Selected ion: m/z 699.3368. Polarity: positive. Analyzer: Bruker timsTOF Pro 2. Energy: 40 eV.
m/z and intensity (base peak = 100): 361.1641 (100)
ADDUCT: [2M+Na]+
FORMULA: C19H22N4O2
FRAGMENTS: 361.1641 C19H22N4NaO2+
